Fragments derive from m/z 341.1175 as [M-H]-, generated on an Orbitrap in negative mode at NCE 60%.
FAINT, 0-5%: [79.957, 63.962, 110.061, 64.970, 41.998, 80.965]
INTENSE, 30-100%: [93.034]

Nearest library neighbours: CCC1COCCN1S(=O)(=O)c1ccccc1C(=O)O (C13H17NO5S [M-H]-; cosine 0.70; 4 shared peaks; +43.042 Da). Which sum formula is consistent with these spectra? C15H22N2O5S. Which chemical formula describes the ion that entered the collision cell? C15H21N2O5S-. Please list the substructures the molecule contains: carboxylic acid; sulfonamide; benzene ring; piperidine. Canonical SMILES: CN(CCOc1ccccc1)S(=O)(=O)N1CCC(C(=O)O)CC1.
